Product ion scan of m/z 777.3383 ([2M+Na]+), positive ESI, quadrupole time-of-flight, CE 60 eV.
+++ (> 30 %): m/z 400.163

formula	C22H23N3O3
